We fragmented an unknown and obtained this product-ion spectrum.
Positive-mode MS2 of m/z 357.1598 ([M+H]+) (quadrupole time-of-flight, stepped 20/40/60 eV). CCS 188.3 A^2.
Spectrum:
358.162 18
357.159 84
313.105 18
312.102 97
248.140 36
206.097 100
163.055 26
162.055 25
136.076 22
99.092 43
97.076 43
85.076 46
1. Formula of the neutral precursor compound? C15H24N4O4S
2. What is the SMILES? COc1ccc(NC(=O)CN2CCN(S(=O)(=O)N(C)C)CC2)cc1
